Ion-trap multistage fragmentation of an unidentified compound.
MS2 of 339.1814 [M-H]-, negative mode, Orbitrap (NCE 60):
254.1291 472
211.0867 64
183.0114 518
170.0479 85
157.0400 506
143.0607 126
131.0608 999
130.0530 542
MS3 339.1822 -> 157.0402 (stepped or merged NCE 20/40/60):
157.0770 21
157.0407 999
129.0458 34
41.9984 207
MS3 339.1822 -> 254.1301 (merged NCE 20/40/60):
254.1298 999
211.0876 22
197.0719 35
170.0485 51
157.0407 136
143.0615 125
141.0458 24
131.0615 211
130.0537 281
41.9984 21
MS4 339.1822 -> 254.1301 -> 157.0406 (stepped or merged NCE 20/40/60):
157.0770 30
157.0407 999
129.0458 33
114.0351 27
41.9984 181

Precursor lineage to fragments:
C19H23N4O2- -(C10H18N2O)-> C9H5N2O-
C19H23N4O2- -(C4H7NO)-> C15H16N3O- -(C6H11N)-> C9H5N2O-
- Which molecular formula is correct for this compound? C19H24N4O2
- Write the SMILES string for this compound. CNC(=O)c1cc2cc(NC(=O)C3CCN(C4CC4)CC3)ccc2[nH]1
